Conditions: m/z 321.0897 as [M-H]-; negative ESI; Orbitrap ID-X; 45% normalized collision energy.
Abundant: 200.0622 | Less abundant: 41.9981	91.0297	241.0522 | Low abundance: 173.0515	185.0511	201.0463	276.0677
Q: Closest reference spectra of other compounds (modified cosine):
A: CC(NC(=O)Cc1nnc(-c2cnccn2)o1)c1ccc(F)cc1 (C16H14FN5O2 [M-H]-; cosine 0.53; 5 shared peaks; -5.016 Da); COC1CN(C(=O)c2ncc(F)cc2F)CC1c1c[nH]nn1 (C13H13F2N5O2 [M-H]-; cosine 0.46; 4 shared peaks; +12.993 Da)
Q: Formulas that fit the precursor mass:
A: C15H15FN2O5 (+1.5 ppm), C11H20ClN4O3P (+2.6 ppm), C16H11FN6O (-2.7 ppm), C18H15ClN4 (-4.8 ppm); 36 CHNOPSFCl formulas within 5 ppm
Q: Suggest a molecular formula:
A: C16H11FN6O
Q: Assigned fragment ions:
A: 200.0622 C11H7FN3-; 185.0511 C11H6FN2-; 91.0297 C5H3N2-; 41.9981 CNO-
Q: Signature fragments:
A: 41.9981 = cyanate
Q: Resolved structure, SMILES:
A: O=C(NNc1nc2cc(F)ccc2n2cccc12)c1cnccn1
